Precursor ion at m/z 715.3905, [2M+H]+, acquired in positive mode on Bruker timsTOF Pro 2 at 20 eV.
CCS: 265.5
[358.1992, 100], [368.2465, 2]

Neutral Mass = 357.1913
Formula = C17H23N7O2
Precursor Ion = C34H47N14O4+
Rdbe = 10
